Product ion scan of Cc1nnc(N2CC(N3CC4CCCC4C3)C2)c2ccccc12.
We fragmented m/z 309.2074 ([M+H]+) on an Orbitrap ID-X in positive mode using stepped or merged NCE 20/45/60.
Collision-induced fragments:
mz:58.0650 int:4
mz:81.0697 int:7
mz:95.0854 int:4
mz:124.1119 int:40
mz:136.1119 int:3
mz:143.0603 int:11
mz:150.1276 int:5
mz:172.0869 int:20
mz:186.1026 int:5
mz:198.1025 int:34
mz:200.1182 int:3
mz:309.2075 int:100
